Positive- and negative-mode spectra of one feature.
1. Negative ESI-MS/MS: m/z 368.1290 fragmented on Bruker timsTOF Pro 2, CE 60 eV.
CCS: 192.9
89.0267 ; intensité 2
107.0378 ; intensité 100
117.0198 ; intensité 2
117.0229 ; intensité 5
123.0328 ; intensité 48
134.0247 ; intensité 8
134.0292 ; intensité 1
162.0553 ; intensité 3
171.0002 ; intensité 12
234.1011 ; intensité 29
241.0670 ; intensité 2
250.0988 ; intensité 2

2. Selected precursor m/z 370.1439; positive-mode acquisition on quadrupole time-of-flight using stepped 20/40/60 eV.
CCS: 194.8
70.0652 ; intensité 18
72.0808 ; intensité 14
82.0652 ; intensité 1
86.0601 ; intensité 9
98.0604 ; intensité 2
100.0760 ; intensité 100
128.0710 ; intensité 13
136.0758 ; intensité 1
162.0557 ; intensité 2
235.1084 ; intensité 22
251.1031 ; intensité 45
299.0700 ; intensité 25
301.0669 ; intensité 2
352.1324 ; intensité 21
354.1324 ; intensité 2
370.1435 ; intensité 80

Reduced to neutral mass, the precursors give 369.1363 from 368.1290 as [M-H]-; 369.1366 from 370.1439 as [M+H]+.
Question: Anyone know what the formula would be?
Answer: C16H23N3O5S
Question: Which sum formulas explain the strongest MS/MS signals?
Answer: from the [M-H]- precursor, 134.0247 C7H4NO2-, 117.0229 C7H3NO-, 107.0378 C6H5NO-
Question: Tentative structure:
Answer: CN1CCOC(C(=O)Nc2cc(S(=O)(=O)N3CCCC3)ccc2O)C1
